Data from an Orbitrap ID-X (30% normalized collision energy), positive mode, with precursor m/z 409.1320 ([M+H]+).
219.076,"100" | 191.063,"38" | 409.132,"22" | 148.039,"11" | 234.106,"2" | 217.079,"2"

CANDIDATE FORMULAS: C14H14F6N8 (+0.4 ppm), C14H23F3O10 (+1.0 ppm), C15H22ClF5N2O3 (+2.0 ppm), C21H20N4O3S (-2.2 ppm); 98 CHNOPSFCl formulas within 5 ppm
FORMULA: C21H20N4O3S
SMILES: O=C(Cn1c(=O)oc2ccccc21)NCCn1nc(-c2cccs2)cc1C1CC1
